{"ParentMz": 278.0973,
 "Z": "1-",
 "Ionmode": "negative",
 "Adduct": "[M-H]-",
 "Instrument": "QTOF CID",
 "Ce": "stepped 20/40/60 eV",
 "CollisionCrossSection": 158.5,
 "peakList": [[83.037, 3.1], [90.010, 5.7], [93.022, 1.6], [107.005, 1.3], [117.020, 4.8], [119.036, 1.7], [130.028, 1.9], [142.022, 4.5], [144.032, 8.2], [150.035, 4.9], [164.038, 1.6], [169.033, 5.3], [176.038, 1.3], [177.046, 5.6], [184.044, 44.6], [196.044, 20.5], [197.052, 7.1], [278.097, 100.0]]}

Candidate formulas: C11H11F2N7 (+0.6 ppm), C10H15F6NO (-4.3 ppm), C12H22ClNO2S (-5.0 ppm); 23 CHNOPSFCl formulas within 10 ppm. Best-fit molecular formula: C11H11F2N7. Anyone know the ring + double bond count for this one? 9. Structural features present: pyrazole; pyrimidine. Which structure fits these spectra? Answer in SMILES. FC(F)c1cc(NCCc2cc[nH]n2)n2ncnc2n1.
